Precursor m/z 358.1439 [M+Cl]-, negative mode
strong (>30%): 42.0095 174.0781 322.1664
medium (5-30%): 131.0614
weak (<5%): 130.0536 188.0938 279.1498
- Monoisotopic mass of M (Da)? 323.1746
- Which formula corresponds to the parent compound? C18H21N5O
- Fragment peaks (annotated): 322.1664 C18H20N5O-; 174.0781 C8H8N5-
- Deduced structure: Cc1ccc(-n2nnnc2NCC(O)c2cc(C)cc(C)c2)cc1
- Instrument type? Orbitrap ID-X, MSn scans merged into one pseudo-MS2
- Which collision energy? merged NCE 15/20/40/60
